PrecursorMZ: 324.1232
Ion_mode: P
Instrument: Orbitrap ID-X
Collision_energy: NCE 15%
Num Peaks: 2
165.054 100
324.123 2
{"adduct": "[M+H]+", "neutral_mass": "323.1158", "candidate_formulas": "C9H21ClF3N5S (+0.3 ppm), C19H17NO4 (+0.5 ppm), C7H20F3N7S2 (-4.5 ppm); 23 CHNOPSFCl formulas within 5 ppm", "formula": "C19H17NO4", "precursor_ion": "C19H18NO4+", "fragments": "165.054 C9H9O3+", "smiles": "c1cc(C)nc2c(OC(=O)c3c(OC)cccc3OC)cccc12", "name": "GNF-Pf-1456"}
